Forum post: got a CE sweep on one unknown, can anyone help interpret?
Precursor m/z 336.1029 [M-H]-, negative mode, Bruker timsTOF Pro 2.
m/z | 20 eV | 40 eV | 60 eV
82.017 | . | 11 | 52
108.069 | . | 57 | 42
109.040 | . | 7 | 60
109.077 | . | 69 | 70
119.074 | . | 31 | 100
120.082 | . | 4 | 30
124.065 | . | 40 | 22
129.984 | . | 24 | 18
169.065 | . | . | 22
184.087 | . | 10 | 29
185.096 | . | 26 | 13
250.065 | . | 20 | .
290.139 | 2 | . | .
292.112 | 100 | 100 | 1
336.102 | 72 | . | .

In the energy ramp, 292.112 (C14H18N3O2S-) starts as the base peak and 119.074 (C8H9N-) ends as it.
Fragments: 292.112 C14H18N3O2S-; 250.065 C11H12N3O2S-; 129.984 C3H2N2O2S-; 120.082 C8H10N-; 119.074 C8H9N-; 109.077 C6H9N2-
Formula: C15H19N3O4S
Smiles: Cc1cc(C)c(C(=O)O)c(NS(=O)(=O)c2cn(C(C)C)cn2)c1
